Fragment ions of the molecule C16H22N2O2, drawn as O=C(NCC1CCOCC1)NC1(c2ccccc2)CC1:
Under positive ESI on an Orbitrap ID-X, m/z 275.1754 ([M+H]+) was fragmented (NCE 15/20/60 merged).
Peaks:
# > 30 %
134.0962
# 5–30 %
56.0496, 99.0804, 115.0546, 117.0702
# ≤ 5 %
69.0700, 81.0700, 91.0545, 116.1067, 119.0735, 275.1756
